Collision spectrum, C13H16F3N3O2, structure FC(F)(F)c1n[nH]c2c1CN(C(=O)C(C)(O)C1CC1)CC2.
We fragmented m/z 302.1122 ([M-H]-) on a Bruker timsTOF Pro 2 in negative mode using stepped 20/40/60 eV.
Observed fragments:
- +++ above 30% of base peak: 161.0332 190.0601 218.0550 302.1125
- ++ 5-30%: 169.0457 198.0490
- + below 5%: 93.0151 123.0356 128.0716 143.0428 148.0253 150.0467 163.0490 170.0533 282.1066
